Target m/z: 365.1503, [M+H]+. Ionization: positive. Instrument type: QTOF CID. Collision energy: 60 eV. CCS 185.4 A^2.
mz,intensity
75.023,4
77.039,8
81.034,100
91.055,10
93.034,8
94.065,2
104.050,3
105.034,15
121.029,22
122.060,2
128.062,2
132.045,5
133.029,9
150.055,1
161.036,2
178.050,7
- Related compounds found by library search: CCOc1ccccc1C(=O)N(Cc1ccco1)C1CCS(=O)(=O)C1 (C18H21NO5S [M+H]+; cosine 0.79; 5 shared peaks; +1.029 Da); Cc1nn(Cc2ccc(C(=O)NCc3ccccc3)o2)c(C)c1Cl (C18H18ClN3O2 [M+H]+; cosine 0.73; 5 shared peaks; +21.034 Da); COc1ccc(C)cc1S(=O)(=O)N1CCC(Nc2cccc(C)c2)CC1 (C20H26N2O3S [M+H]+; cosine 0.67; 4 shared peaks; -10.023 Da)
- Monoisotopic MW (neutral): 364.1423
- Deduce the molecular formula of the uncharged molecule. C21H20N2O4
- Key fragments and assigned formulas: 133.029 C8H5O2+, 121.029 C7H5O2+, 105.034 C7H5O+, 91.055 C7H7+, 81.034 C5H5O+
- Which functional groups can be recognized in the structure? amide, benzene ring, furan
- Compound: N-benzyl-3-(carbamoylmethoxy)-N-[(furan-2-yl)methyl]benzamide
- Canonical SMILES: NC(=O)COc1cccc(C(=O)N(Cc2ccccc2)Cc2ccco2)c1
